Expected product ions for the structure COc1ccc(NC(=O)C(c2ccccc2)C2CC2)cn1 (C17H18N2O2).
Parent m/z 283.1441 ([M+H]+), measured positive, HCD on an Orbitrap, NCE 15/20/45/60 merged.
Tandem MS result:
tall (over 30%): m/z 151.050 [C7H7N2O2+]; 283.144 [C17H19N2O2+]
medium (5 to 30%): m/z 91.054 [C7H7+]; 108.032 [C5H4N2O+]; 110.047 [C5H6N2O+]; 131.085 [C10H11+]; 136.027 [C6H4N2O2+]; 137.034 [C6H5N2O2+]
short (up to 5%): m/z 109.039 [C5H5N2O+]; 125.071 [C6H9N2O+]; 129.070 [C10H9+]
